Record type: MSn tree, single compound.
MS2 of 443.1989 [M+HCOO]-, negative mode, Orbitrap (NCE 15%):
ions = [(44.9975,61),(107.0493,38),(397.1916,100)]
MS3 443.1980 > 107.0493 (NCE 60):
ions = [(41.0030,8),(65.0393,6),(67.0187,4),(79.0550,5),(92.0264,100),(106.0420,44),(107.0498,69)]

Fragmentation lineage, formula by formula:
C24H28FN2O5- -(C17H21FN2O4)-> C7H7O-
{"formula": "C23H27FN2O3", "smiles": "Cc1cccc(OCC(=O)N2CCCC(C)(C(=O)NCc3cccc(F)c3)C2)c1", "name": "N-[(3-FLUOROPHENYL)METHYL]-3-METHYL-1-[2-(3-METHYLPHENOXY)ACETYL]PIPERIDINE-3-CARBOXAMIDE"}
